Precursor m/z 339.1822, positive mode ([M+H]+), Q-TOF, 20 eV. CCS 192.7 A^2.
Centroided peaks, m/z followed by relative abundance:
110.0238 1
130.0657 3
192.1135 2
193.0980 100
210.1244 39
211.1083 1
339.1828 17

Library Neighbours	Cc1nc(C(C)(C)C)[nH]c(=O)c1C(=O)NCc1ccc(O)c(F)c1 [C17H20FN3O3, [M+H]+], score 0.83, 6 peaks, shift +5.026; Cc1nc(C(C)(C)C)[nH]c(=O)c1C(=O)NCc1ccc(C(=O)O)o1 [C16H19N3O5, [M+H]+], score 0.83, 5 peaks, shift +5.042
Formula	C19H22N4O2
Precursor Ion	C19H23N4O2+
Smiles	Cc1nc(C(C)(C)C)[nH]c(=O)c1C(=O)NC(C)c1cccc(C#N)c1
Name	2-tert-butyl-N-[1-(3-cyanophenyl)ethyl]-4-methyl-6-oxo-1,6-dihydropyrimidine-5-carboxamide
